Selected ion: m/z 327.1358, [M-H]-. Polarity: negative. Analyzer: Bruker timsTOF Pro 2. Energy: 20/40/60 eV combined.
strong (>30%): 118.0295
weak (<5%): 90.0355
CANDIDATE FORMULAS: C15H21FN2O5 (-1.1 ppm), C18H20N2O4 (+2.3 ppm), C16H25FN2S2 (-3.8 ppm), C14H26ClFO5 (-6.7 ppm); 51 CHNOPSFCl formulas within 10 ppm
FORMULA: C18H20N2O4
PRECURSOR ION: C18H19N2O4-
FRAGMENTS: 118.0295 C7H4NO-; 90.0355 C6H4N-
SMILES: N#Cc1ccc(OCC(=O)N2C(C(=O)O)CC3CCCCC32)cc1
NAME: 1-[2-(4-cyanophenoxy)acetyl]-octahydro-1H-indole-2-carboxylic acid
